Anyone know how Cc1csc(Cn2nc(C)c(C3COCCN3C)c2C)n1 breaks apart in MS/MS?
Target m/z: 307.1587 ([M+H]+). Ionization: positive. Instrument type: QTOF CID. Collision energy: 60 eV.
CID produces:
moderate | 68.050 85.011 109.076
major | 70.995 72.003 112.022
